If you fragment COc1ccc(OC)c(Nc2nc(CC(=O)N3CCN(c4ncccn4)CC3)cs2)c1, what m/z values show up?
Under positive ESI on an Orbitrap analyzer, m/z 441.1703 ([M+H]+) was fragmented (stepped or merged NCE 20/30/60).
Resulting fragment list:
98.990 = 3
100.021 = 3 <C4H6NS+>
114.001 = 5
122.071 = 23 <C6H8N3+>
148.087 = 3 <C8H10N3+>
149.082 = 3 <C7H9N4+>
165.113 = 11 <C8H13N4+>
201.066 = 6
202.074 = 2
218.051 = 10 <C11H10N2OS+>
219.022 = 4 <C10H7N2O2S+>
234.046 = 11
249.069 = 11 <C12H13N2O2S+>
262.041 = 5
277.064 = 100 <C13H13N2O3S+>
441.169 = 68 <C21H25N6O3S+>
